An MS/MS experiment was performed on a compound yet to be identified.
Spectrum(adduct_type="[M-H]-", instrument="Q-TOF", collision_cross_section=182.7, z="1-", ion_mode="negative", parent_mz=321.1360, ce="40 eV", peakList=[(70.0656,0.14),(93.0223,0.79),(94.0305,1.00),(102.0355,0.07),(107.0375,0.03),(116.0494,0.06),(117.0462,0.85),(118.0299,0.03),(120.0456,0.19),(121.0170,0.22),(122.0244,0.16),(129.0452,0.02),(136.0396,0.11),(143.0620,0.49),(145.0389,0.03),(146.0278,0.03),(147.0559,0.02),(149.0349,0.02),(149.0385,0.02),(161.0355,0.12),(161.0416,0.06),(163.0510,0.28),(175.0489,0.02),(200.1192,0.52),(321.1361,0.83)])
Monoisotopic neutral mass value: 322.1430
Parent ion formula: C18H17N4O2-
Base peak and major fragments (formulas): 200.1192 C12H14N3-, 163.0510 C8H7N2O2-, 143.0620 C9H7N2-, 117.0462 C7H5N2-, 94.0305 C5H4NO-
Loss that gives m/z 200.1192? C6H3NO2
Neutral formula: C18H18N4O2
In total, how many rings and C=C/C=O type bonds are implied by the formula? 12
Which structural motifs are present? amide; phenol; aniline nitrogen; nitrile; benzene ring; pyridine
Structure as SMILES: N#Cc1ccccc1N1CCCN(C(=O)c2ccc(O)nc2)CC1
